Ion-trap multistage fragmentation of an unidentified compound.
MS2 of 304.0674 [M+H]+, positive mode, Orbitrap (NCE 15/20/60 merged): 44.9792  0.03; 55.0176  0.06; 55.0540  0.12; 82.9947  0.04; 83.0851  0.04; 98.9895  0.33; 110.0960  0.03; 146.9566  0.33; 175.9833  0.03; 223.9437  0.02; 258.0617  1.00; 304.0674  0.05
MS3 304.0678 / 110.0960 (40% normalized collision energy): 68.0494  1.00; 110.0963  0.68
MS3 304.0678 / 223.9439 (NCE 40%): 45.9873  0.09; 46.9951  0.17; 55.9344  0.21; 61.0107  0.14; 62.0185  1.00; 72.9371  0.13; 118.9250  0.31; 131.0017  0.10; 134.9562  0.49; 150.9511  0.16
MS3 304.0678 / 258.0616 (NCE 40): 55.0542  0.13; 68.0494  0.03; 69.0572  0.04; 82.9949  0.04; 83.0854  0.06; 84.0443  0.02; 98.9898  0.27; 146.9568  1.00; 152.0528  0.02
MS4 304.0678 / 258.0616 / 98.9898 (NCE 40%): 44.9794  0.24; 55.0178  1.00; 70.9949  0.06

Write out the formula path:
C12H18NO4S2+, minus C5H6O4S2 gives C7H12N+
C12H18NO4S2+, minus CH2O2 gives C11H16NO2S2+
1. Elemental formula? C12H17NO4S2
2. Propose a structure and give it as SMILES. CC(C)C1(C(=O)O)CCN(S(=O)(=O)c2cccs2)C1
